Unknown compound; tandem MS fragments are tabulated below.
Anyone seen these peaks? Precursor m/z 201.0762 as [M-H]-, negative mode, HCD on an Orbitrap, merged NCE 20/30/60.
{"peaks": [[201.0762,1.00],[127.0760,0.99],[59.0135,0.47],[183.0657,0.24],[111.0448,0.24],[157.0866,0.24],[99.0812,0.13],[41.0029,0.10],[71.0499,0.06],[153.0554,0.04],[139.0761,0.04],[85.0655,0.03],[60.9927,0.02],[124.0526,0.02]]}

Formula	C9H14O5
Smiles	CC(O)(CC)C1(C(=O)O)COC(=O)C1
